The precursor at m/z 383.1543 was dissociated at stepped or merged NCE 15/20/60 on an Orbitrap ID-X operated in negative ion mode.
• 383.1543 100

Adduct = [M+Cl]-
Formula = C19H25FN2O3
